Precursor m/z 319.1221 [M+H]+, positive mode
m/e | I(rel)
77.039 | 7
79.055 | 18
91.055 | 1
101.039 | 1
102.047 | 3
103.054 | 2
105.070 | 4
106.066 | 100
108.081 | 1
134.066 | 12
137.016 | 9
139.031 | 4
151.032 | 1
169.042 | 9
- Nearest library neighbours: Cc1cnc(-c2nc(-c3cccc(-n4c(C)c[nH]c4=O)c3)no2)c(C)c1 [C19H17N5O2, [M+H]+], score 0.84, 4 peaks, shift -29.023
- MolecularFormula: C17H19ClN2O2
- Candidate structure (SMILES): COCC(NC(=O)c1[nH]ccc1C1CC1)c1cccc(Cl)c1
- MS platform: Bruker timsTOF Pro 2
- Which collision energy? 40 eV
